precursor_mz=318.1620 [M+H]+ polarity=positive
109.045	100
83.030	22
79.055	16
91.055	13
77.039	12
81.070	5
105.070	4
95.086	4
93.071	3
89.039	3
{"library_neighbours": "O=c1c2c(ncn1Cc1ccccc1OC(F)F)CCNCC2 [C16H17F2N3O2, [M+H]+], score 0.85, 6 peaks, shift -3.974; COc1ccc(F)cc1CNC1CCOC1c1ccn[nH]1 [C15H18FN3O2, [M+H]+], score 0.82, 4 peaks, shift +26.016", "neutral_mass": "317.1540", "formula": "C17H20FN3O2", "fragments": "109.045 C7H6F+, 95.086 C7H11+, 81.070 C6H9+", "groups": "alcohol; benzene ring; pyrrolidine; aryl fluoride", "smiles": "n1oc(N2CC3CCCC3(CO)C2)nc1Cc1ccc(F)cc1", "name": "rac-[(3aR,6aR)-2-{3-[(4-fluorophenyl)methyl]-1,2,4-oxadiazol-5-yl}-octahydrocyclopenta[c]pyrrol-3a-yl]methanol", "instrument": "Bruker timsTOF Pro 2", "collision_energy": "60 eV", "ccs": "176.7"}
